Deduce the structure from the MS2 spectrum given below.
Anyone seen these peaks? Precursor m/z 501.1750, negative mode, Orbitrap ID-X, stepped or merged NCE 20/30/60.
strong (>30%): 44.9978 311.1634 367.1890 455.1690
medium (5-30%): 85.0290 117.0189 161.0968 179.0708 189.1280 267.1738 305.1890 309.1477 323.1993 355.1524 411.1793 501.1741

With [M+HCOO]- as the ion type, we get M = 501.1750 - 44.9982 = 456.1768.
For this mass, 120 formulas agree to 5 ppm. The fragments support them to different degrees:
C24H31F3OS2 -0.1 ppm, 100%
C18H25FN6O7 -0.2 ppm, 100%
C26H29FO4S -0.6 ppm, 100%
C25H28O8 -3.6 ppm, 100%
Tie-break: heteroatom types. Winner C25H28O8 (-3.6 ppm, RDBE 12); runner-up C24H31F3OS2 needs more element kinds.
Main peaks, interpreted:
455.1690 C25H27O8-, loss of formic acid from the adduct (CH2O2)
411.1793 C24H27O6-, loss of C2H2O4
367.1890 C23H27O4-, loss of C3H2O6
355.1524 C21H23O5-, loss of C5H6O5
323.1993 C22H27O2-, loss of C4H2O8
311.1634 C20H23O3-, loss of C6H6O7
309.1477 C20H21O3-, loss of C6H8O7
85.0290 C4H5O2-, loss of C22H24O8
44.9978 CHO2-, loss of C25H28O8
To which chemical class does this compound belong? Organoheterocyclic compounds / Furopyrans
Q: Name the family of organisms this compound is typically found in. Trichocomaceae
We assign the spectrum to Dehydroaustinol, formula C25H28O8, SMILES C=C1C2(C=CC(=O)OC2(C)C)CCC2(C)C13OC14C(=O)OC(C)(C(=C)C12C(=O)OC4C)C3O.
